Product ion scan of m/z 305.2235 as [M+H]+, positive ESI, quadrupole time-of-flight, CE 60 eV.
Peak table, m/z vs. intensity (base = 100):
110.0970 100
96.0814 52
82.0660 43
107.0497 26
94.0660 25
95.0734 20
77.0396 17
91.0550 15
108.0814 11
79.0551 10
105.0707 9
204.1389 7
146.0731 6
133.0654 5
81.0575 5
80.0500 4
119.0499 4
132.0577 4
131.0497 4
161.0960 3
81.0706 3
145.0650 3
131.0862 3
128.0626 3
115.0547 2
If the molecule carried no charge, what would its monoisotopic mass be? 304.2151
Formula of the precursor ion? C18H29N2O2+
Which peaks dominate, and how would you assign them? 110.0970 C7H12N+; 107.0497 C7H7O+; 96.0814 C6H10N+; 94.0660 C6H8N+; 82.0660 C5H8N+
State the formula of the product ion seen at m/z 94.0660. C6H8N+
Which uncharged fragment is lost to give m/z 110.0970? C11H17NO2
Informative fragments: 77.0396 = phenyl
Molecular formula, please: C18H28N2O2
Ring/double-bond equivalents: 6
Substructures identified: amide, tertiary amine, benzene ring, piperidine
Structure, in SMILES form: CC(C)NC(=O)CCN1CCC(COc2ccccc2)CC1
